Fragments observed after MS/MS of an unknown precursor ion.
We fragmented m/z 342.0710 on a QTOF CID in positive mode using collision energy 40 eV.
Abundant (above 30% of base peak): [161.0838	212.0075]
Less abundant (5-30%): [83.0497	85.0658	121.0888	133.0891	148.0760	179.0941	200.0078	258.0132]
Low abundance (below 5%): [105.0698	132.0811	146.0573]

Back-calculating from [M+H]+, 342.0710 - 1.0073 yields a neutral mass of 341.0637 Da.
Allowing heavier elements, C15H20BrNO3 fits at +3.1 ppm (RDBE 6).
Reading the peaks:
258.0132 C10H13BrNO2+, loss of C5H8O
212.0075 C9H11BrN+, loss of C6H10O3
200.0078 C8H11BrN+, loss of C7H10O3
179.0941 C10H13NO2+, loss of C5H8BrO
161.0838 C10H11NO+, loss of C5H10BrO2
148.0760 C9H10NO+, loss of C6H11BrO2
133.0891 C9H11N+, loss of C6H10BrO3
121.0888 C8H11N+, loss of C7H10BrO3
83.0497 C5H7O+, loss of C10H14BrNO2
What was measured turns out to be Cc1cc(NC(=O)COCC2CCOC2)cc(C)c1Br, i.e. C15H20BrNO3.
